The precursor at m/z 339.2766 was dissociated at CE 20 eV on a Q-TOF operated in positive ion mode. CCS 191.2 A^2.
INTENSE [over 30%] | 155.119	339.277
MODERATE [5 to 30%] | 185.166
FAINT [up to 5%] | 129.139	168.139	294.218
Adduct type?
[M+H]+
Formula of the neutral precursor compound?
C18H34N4O2
Which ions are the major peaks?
185.166 C10H21N2O+, 155.119 C8H15N2O+
Identify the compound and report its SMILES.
CN(C)C1CCC(NC(=O)NCCNC(=O)CC2CCCCC2)C1
